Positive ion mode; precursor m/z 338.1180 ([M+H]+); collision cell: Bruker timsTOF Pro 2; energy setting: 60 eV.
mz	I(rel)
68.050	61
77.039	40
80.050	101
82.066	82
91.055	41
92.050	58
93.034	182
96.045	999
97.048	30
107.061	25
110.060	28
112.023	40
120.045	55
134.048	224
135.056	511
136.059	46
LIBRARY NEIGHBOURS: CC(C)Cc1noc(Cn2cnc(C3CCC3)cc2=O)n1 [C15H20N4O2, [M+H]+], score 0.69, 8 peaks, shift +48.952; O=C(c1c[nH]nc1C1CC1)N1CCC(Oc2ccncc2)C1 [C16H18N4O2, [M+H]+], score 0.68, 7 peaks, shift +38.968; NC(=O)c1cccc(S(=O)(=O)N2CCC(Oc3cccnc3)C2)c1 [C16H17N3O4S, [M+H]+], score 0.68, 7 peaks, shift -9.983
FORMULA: C15H19N3O4S
FRAGMENTS: 135.056 C7H7N2O+, 134.048 C7H6N2O+, 93.034 C6H5O+
DIAGNOSTIC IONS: 77.039 = phenyl
RDBE: 8
GROUPS: sulfone, secondary amine, benzene ring
NAME: 2-{[3-(2-ethoxyphenyl)-1,2,4-oxadiazol-5-yl]methyl}-1lambda6-thiomorpholine-1,1-dione
SMILES: CCOc1ccccc1-c1noc(CC2CNCCS2(=O)=O)n1
